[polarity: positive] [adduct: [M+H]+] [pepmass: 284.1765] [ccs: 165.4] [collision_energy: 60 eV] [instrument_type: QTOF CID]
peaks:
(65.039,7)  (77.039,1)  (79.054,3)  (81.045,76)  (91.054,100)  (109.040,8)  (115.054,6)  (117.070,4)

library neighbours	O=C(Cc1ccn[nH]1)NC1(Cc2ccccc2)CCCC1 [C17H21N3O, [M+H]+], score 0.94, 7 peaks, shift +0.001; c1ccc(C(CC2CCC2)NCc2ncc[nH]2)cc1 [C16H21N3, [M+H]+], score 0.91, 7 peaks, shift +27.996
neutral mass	283.1685
formula	C17H21N3O
groups	amide, benzene ring, pyrazole
smiles	O=C(Cc1ccn[nH]1)NCC1(Cc2ccccc2)CCC1
